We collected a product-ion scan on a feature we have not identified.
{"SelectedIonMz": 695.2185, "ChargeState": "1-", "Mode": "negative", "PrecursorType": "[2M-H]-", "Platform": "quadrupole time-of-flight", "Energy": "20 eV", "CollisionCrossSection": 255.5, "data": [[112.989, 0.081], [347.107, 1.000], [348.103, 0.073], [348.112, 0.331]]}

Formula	C17H20N2O4S
Smiles	O=S(=O)(Nc1ccc(=O)n(CCOC)c1)c1ccc2c(c1)CCC2
